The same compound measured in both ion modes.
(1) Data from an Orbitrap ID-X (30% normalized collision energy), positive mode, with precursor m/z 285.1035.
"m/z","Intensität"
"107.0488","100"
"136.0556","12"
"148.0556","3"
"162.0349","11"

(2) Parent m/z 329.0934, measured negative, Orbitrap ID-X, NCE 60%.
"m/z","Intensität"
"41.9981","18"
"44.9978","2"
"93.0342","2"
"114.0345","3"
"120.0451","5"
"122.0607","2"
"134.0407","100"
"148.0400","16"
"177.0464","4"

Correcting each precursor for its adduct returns 284.0962 from 285.1035 as [M+H]+, 284.0952 from 329.0934 as [M+HCOO]-.
What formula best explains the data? C16H13FN2O2. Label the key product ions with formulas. from the [M+H]+ precursor, 162.0349 C9H5FNO+, 136.0556 C8H7FN+, 107.0488 C7H7O+. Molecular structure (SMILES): O=C(NCc1cccc(O)c1)c1cc2cc(F)ccc2[nH]1.
